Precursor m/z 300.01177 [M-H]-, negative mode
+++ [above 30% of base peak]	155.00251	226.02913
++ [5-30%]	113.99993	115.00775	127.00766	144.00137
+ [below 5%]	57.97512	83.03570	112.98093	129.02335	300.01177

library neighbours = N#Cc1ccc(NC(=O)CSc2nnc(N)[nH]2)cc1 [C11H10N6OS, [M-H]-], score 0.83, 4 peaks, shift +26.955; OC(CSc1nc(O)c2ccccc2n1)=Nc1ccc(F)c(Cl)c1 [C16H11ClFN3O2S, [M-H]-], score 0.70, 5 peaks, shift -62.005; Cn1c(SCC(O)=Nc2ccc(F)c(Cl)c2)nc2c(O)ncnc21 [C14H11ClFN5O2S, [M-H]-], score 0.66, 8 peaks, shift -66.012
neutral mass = 301.0200
formula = C10H9ClFN5OS
precursor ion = C10H8ClFN5OS-
smiles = n1[nH]c(N)nc1SCC(=O)Nc1ccc(F)c(Cl)c1
instrument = Orbitrap ID-X
collision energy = 30% (normalized)
